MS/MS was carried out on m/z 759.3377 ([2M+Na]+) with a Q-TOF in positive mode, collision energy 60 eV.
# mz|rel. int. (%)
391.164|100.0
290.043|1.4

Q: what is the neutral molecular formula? C21H24N2O4
Structural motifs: amide; benzene ring
Any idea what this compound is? N-{2-[(propan-2-yl)(propyl)carbamoyl]phenyl}-1,3-dioxaindane-4-carboxamide
SMILES: CCCN(C(=O)c1ccccc1NC(=O)c1cccc2c1OCO2)C(C)C
